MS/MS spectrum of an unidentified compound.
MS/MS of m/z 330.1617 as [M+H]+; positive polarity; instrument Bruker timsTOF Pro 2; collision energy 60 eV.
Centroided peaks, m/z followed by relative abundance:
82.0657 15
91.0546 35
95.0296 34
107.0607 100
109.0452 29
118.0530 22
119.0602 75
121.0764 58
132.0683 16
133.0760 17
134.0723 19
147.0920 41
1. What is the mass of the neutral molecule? 329.1540
2. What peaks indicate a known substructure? 109.0452 = fluorobenzyl
3. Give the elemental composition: C18H20FN3O2
4. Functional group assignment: amide; benzene ring; piperidine; pyrimidine; aryl fluoride
5. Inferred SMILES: CC(Oc1ccccc1F)C(=O)N1CCC(c2ccncn2)CC1
